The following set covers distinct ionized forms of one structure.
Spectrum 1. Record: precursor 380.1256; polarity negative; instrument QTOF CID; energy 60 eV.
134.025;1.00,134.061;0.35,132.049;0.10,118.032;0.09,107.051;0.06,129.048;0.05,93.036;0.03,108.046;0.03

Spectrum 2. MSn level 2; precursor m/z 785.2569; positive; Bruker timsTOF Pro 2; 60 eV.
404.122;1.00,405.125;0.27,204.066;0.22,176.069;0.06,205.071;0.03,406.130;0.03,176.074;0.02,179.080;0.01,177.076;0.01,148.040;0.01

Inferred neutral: 381.1329 from 380.1256 as [M-H]-, 381.1338 from 785.2569 as [2M+Na]+
1. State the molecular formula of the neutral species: C20H19N3O5
2. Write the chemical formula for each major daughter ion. from the [2M+Na]+ precursor, 404.122 C20H19N3NaO5+; 204.066 C11H10NO3+
3. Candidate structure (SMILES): NC(=O)C1CN(C(=O)CCCn2c(=O)oc3ccccc32)c2ccccc2O1
